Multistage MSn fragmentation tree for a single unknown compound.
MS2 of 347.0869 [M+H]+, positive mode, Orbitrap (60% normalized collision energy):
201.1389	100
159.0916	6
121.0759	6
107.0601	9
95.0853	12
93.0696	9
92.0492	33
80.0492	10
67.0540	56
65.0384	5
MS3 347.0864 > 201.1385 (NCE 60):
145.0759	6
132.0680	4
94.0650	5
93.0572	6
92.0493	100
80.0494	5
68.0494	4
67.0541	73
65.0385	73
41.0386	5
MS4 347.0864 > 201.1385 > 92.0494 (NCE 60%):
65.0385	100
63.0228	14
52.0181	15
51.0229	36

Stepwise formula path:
C16H20BrN4+ -(C3H3BrN2)-> C13H17N2+ -(C7H11N)-> C6H6N+
FORMULA: C16H19BrN4
SMILES: Brc1cnn(C2CC3CCC(C2)N3Cc2ccncc2)c1
